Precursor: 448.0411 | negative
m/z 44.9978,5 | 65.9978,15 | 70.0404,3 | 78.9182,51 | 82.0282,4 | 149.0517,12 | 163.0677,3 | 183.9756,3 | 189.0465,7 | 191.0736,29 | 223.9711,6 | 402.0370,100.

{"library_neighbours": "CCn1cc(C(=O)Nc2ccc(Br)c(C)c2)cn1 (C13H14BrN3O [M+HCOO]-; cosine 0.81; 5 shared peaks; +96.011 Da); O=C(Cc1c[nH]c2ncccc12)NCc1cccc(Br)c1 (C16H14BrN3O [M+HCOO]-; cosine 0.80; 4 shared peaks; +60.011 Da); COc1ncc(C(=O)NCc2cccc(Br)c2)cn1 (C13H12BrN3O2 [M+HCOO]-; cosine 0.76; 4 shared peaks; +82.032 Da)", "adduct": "[M+HCOO]-", "neutral_mass": "403.0444", "formula": "C17H15BrFN5O", "groups": "amide, benzene ring, aryl fluoride, aryl bromide", "smiles": "Cc1ccc(NC(=O)c2nnn(Cc3ccc(F)cc3)c2N)c(Br)c1", "instrument": "Orbitrap ID-X, MSn scans merged into one pseudo-MS2", "collision_energy": "merged NCE 15/20/40/60"}
